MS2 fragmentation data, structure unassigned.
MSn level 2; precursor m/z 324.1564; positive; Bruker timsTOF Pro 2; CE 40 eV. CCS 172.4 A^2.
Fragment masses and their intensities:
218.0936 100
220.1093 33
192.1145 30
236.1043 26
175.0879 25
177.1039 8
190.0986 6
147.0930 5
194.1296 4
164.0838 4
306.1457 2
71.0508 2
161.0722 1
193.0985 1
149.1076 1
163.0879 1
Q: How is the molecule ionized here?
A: [M+H]+
Q: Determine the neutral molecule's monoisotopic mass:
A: 323.1481
Q: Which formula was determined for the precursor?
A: C15H22N3O5+
Q: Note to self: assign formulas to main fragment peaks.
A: 220.1093 C11H14N3O2+, 218.0936 C11H12N3O2+, 192.1145 C10H14N3O+
Q: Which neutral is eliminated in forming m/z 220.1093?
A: C4H8O3
Q: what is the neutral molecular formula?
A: C15H21N3O5
Q: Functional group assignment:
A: carboxylic acid; carbamate; piperidine; imidazole
Q: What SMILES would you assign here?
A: Cc1nc(C2CCN(C(=O)OC3CCOC3)CC2)[nH]c1C(=O)O
